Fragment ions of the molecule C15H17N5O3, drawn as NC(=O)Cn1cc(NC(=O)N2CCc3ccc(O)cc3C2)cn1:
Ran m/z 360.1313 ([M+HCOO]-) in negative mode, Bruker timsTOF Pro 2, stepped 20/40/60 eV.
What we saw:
m/z                 Relative intensity  Annotation
===========================================================
119.0457            4
119.0506            8                   C8H7O-
148.0715            6
148.0768            11                  C9H10NO-
165.0425            10                  C6H5N4O2-
174.0548            6                   C10H8NO2-
314.1256            100                 C15H16N5O3-
CCS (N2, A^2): 262.1
